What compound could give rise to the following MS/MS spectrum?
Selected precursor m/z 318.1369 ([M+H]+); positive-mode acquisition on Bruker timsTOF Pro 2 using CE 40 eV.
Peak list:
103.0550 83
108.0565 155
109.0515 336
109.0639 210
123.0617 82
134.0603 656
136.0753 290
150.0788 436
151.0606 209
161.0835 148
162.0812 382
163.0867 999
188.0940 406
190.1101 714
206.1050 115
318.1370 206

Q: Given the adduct [M+H]+, what is the neutral mass? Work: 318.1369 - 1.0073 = 317.1296 Da.
Accurate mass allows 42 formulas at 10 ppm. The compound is C15H16FN5O2 (+2.6 ppm, 10 rings plus double bonds).
Given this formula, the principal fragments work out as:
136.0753 C8H10NO+, loss of C7H7FN4O
134.0603 C8H8NO+, loss of C7H9FN4O
123.0617 C8H8F+, loss of C7H9N5O2
109.0639 C7H9O+, loss of C8H8FN5O
Give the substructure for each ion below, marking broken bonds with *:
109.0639 *COc1cccc(*)c1
In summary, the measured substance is Cc1cc(NCC(O)COc2cccc(F)c2)n2ncnc2n1, of composition C15H16FN5O2.
